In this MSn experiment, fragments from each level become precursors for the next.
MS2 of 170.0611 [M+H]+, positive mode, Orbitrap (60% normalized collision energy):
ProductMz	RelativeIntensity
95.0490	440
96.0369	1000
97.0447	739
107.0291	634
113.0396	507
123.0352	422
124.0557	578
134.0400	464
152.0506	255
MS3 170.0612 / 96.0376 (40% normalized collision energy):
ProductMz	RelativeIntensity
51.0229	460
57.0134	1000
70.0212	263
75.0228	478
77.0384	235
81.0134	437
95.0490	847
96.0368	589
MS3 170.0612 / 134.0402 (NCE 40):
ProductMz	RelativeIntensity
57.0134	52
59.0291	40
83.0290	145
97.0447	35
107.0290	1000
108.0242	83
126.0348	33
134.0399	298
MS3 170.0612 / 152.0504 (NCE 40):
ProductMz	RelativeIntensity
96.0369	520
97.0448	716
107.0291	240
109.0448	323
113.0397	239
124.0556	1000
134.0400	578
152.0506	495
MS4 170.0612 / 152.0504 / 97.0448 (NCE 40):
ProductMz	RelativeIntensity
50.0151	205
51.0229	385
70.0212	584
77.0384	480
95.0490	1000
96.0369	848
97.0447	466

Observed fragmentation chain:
C8H9FNO2+, minus C2H4NO2 gives C6H5F+
C8H9FNO2+, minus H4O2 gives C8H5FN+
C8H9FNO2+, minus H2O gives C8H7FNO+, minus C2HNO gives C6H6F+
FORMULA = C8H8FNO2
SMILES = CNc1ccc(F)cc1C(=O)O
NAME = 5-fluoro-2-(methylamino)benzoic acid
